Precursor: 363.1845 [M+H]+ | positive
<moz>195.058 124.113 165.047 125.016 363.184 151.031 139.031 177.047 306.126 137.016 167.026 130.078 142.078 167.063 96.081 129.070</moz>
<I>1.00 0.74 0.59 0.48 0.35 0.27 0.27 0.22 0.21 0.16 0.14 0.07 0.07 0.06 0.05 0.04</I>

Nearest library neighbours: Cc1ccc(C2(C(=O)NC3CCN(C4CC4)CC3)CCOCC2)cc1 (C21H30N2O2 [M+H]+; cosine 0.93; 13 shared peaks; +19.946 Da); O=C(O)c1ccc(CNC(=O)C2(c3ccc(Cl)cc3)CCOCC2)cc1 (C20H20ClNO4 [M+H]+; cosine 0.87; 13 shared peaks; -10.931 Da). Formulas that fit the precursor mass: C20H27ClN2O2 (+3.1 ppm), C15H27ClF4N2O (+6.7 ppm), C20H24F2N2O2 (-9.3 ppm); 61 CHNOPSFCl formulas within 10 ppm. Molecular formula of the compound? C20H27ClN2O2. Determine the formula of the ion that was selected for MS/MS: C20H28ClN2O2+. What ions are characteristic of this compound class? 125.016 = chlorobenzyl. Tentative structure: O=C(NC1CCN(C2CC2)CC1)C1(c2ccc(Cl)cc2)CCOCC1. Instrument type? Bruker timsTOF Pro 2. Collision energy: 40 eV. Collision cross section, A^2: 187.9.
